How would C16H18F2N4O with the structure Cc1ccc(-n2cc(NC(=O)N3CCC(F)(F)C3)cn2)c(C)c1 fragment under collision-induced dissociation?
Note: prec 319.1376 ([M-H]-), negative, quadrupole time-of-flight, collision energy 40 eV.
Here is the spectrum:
185.0722;100 = C11H9N2O-
157.0769;22 = C10H9N2-
84.0254;16 = C4H3FN-
212.0828;12 = C12H10N3O-
86.0415;11 = C4H5FN-
159.0928;9 = C10H11N2-
130.0659;6
155.0603;5 = C10H7N2-
